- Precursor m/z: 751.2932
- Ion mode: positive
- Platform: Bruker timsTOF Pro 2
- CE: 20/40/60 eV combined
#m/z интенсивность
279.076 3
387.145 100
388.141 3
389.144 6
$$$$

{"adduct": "[2M+Na]+", "neutral_mass": "364.1535", "formula": "C20H20N4O3", "precursor_ion": "C40H40N8NaO6+", "smiles": "COc1cc(C)ccc1Oc1ccc(NC(=O)NCc2cccnc2)cn1"}
